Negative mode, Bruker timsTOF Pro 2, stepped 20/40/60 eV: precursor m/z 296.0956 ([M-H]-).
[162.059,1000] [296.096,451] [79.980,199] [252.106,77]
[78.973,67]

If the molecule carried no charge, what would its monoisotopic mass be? 297.1035. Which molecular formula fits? C14H19NO4S. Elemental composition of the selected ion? C14H18NO4S-. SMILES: CC(C)C1(S(=O)(=O)NCc2cccc(C(=O)O)c2)CC1.
